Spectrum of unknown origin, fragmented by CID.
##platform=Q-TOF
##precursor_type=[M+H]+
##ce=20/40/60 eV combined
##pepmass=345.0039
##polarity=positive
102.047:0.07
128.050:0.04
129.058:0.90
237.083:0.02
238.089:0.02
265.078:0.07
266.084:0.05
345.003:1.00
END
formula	C16H10BrFN2O
smiles	O=C(Nc1cc(F)ccc1Br)c1ccc2ncccc2c1
name	N-(2-bromo-5-fluorophenyl)quinoline-6-carboxamide
